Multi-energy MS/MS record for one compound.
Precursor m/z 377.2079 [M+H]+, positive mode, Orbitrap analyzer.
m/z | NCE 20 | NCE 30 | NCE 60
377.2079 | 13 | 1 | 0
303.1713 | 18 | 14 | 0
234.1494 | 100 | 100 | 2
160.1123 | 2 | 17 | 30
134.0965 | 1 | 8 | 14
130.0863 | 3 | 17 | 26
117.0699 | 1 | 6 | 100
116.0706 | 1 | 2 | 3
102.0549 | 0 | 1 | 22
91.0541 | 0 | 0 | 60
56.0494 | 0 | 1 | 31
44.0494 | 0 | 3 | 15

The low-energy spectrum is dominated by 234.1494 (C14H20NO2+), the high-energy spectrum by 117.0699 (C9H9+).
{"fragments": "303.1713 C17H23N2O3+, 234.1494 C14H20NO2+, 160.1123 C11H14N+, 134.0965 C9H12N+, 130.0863 C6H12NO2+, 117.0699 C9H9+, 102.0549 C4H8NO2+, 91.0541 C7H7+", "formula": "C20H28N2O5", "class": "Amino acids, peptides, and analogues", "smiles": "N(C(C)C(=O)N1CCCC1C(=O)O)C(CCc1ccccc1)C(=O)OCC", "name": "enalapril"}
